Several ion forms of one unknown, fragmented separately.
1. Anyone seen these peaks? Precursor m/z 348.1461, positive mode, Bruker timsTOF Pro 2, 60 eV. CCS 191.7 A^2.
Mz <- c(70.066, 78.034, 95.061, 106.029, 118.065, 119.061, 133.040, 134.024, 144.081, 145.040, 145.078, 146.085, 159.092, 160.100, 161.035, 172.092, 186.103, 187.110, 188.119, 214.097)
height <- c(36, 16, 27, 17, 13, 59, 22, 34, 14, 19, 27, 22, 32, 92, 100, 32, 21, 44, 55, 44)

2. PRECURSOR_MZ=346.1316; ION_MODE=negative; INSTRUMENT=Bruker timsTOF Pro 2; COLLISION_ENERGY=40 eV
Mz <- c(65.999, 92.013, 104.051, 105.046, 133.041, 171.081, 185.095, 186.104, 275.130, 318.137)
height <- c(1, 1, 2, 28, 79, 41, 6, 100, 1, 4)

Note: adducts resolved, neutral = 347.1388 from 348.1461 as [M+H]+; 347.1389 from 346.1316 as [M-H]-.
{"formula": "C19H17N5O2", "fragments": "from the [M-H]- precursor, 318.137 C18H16N5O-, 186.104 C11H12N3-, 133.041 C7H5N2O-, 105.046 C6H5N2-", "smiles": "Cc1ncn(-c2ccc(NC(=O)c3cn[nH]c3-c3ccco3)cc2)c1C"}
